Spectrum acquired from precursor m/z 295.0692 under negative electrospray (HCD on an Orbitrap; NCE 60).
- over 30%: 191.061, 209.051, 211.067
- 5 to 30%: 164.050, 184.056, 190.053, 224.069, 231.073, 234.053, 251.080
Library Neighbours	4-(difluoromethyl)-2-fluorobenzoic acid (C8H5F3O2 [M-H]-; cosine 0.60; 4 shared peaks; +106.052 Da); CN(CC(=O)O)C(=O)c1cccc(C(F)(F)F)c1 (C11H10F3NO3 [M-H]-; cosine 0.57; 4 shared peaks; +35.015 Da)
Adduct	[M-H]-
Formula	C14H11F3N2O2
Precursor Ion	C14H10F3N2O2-
Name	Flunixin
Smiles	Cc1c(Nc2ncccc2C(=O)O)cccc1C(F)(F)F
